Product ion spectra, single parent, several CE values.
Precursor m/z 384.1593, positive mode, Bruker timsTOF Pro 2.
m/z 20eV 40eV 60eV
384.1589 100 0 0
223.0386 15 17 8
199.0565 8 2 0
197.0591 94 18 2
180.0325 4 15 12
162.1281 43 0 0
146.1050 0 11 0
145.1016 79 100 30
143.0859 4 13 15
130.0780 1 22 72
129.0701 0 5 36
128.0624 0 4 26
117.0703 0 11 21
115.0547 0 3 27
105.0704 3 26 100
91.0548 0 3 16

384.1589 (C20H23ClN5O+) is most intense at low collision energy but is overtaken by 105.0704 (C8H9+) at high collision energy.
1. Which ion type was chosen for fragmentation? [M+H]+
2. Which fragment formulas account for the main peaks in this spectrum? 223.0386 C9H8ClN4O+; 197.0591 C8H10ClN4+; 180.0325 C8H7ClN3+; 162.1281 C11H16N+; 145.1016 C11H13+; 143.0859 C11H11+; 130.0780 C10H10+; 129.0701 C10H9+
3. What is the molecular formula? C20H22ClN5O
4. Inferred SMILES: Cc1ccc(CC2CN(C(=O)NCCc3cnc4c(Cl)cnn4c3)C2)cc1
